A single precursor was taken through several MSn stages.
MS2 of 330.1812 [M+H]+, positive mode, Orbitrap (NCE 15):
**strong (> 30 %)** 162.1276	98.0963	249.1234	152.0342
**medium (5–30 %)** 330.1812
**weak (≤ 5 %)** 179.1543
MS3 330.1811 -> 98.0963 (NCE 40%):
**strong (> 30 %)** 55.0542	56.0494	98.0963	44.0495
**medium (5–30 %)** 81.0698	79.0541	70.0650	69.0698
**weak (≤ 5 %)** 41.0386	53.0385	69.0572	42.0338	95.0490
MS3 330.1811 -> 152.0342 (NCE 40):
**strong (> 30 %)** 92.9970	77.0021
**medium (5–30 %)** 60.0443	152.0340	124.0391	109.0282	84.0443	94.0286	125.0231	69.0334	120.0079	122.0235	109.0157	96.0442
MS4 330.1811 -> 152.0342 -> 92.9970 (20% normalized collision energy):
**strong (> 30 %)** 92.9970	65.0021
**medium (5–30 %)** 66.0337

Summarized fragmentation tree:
C18H24N3O3+ -(C12H12N2O3)-> C6H12N+
C18H24N3O3+ -(C11H18N2)-> C7H6NO3+ -(C2H5NO)-> C5HO2+
Question: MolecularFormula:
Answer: C18H23N3O3
Question: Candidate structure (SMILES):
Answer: COc1cc(=O)[nH]cc1C(=O)N1CCCCCC1c1cccn1C
